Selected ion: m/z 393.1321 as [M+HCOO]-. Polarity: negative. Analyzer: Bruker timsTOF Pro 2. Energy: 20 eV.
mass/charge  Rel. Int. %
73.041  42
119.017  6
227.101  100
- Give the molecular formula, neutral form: C15H22F2N2O3S
- Which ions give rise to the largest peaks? 227.101 C11H13F2N2O-, 119.017 C4H7O2S-, 73.041 C2H5N2O-
- What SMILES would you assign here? CC(CNC(=O)N(C)C(C)CS(C)(=O)=O)c1ccc(F)c(F)c1
